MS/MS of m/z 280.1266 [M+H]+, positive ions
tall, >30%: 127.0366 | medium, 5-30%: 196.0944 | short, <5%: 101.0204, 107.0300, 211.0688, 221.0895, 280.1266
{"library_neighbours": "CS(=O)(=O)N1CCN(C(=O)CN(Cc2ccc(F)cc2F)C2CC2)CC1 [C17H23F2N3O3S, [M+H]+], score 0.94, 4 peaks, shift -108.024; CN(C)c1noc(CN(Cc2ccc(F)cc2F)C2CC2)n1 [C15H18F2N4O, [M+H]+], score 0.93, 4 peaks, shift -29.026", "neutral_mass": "279.1183", "candidate_formulas": "C13H20ClF2NO (-3.0 ppm), C14H15F2N3O (+3.6 ppm), C8H18ClN7O2 (-6.2 ppm), C7H12F3N9 (+9.1 ppm); 19 CHNOPSFCl formulas within 10 ppm", "formula": "C14H15F2N3O", "fragments": "196.0944 C11H12F2N+, 127.0366 C7H5F2+", "groups": "tertiary amine, benzene ring, aryl fluoride", "name": "N-[(2,4-difluorophenyl)methyl]-N-[(5-methyl-1,3,4-oxadiazol-2-yl)methyl]cyclopropanamine", "smiles": "Cc1nnc(CN(Cc2ccc(F)cc2F)C2CC2)o1", "instrument": "Bruker timsTOF Pro 2", "collision_energy": "20/40/60 eV combined"}
